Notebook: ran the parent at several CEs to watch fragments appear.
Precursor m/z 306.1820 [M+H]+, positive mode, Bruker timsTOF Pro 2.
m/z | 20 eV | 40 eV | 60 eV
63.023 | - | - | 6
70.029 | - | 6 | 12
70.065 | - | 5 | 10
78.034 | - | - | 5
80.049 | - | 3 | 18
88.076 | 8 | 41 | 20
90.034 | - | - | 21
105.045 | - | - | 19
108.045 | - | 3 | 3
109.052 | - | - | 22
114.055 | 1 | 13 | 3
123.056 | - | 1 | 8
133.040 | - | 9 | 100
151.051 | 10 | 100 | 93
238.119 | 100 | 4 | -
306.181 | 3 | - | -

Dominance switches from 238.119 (C11H16N3O3+) to 133.040 (C7H5N2O+) across the collision energy range.
- Peak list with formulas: 238.119 C11H16N3O3+, 151.051 C7H7N2O2+, 133.040 C7H5N2O+, 114.055 C5H8NO2+, 109.052 C6H7NO+, 105.045 C6H5N2+, 90.034 C6H4N+, 88.076 C4H10NO+
- Predicted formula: C16H23N3O3
- Structure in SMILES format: O=C(NCc1ccnc(OC2CCCC2)c1)N1CCOCC1
- Which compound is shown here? N-{[2-(cyclopentyloxy)pyridin-4-yl]methyl}morpholine-4-carboxamide
